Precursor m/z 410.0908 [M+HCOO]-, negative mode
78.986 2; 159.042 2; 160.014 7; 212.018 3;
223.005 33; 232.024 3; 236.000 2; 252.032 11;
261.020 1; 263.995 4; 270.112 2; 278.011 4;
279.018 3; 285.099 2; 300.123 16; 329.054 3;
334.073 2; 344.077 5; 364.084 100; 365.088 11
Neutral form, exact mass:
365.0909
Molecular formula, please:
C15H18F3NO4S
Losses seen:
CH2O2 (formic acid from the adduct) to 364.084
Calculate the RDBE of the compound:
6
Proposed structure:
CS(=O)(=O)c1cc(CNC(=O)C2CCOCC2)cc(C(F)(F)F)c1
MS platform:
Bruker timsTOF Pro 2
Which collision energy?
40 eV
Collision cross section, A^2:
188.8
